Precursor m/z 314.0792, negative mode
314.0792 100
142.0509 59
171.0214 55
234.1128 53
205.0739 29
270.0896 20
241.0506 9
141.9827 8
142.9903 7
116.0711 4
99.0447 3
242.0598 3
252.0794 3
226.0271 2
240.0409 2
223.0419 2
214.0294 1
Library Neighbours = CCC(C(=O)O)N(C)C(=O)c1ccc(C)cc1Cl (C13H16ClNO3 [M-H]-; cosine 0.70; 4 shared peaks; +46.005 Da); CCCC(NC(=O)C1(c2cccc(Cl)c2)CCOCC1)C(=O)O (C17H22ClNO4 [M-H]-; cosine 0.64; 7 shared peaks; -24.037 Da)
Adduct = [M-H]-
Neutral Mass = 315.0874
Candidate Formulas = C10H16F3N3O3S (+0.1 ppm), C14H18ClNO5 (-2.8 ppm), C11H9F4N7 (+2.9 ppm); 53 CHNOPSFCl formulas within 10 ppm
Formula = C14H18ClNO5
Fragments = 234.1128 C13H16NO3-; 171.0214 C8H8ClO2-; 142.0509 C6H8NO3-
Groups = carboxylic acid, amide, phenol, benzene ring, aryl chloride
Smiles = CCOc1cc(C(=O)NC(C(=O)O)C(C)C)cc(Cl)c1O
Name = (2R)-2-[(3-chloro-5-ethoxy-4-hydroxyphenyl)formamido]-3-methylbutanoic acid
Instrument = Bruker timsTOF Pro 2
Collision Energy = 20 eV
Ccs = 178.5
